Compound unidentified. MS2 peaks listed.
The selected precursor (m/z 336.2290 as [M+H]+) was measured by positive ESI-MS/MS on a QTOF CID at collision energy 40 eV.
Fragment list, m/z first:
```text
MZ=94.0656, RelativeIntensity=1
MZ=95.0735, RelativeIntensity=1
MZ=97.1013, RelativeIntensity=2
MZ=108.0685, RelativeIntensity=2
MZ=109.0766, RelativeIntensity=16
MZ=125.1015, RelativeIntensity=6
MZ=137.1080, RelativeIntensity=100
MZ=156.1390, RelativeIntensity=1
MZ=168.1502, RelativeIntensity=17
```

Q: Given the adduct [M+H]+, what is the neutral mass? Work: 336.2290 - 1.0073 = 335.2217 Da.
There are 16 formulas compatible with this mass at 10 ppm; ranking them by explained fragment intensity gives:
C11H29N9OS +0.4 ppm, 96%
C16H34NO4P -2.5 ppm, 96%
C18H29N3O3 +2.5 ppm, 96%
C12H30N7O2P +5.6 ppm, 96%
Result: C18H29N3O3 (+2.5 ppm, RDBE 6). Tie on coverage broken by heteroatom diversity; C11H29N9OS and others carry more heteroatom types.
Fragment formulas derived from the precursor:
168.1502 C9H18N3+, loss of C9H12O3
137.1080 C8H13N2+, loss of C10H17NO3
109.0766 C6H9N2+, loss of C12H21NO3
Substructure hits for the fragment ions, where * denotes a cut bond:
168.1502 *N(C)Cc1c(C)nn(CC)c1C
137.1080 *Cc1c(C)nn(CC)c1C
Taken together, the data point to CCn1nc(C)c(CN(C)C(=O)C2(C(=O)O)C(C)(C)C2(C)C)c1C (C18H29N3O3).
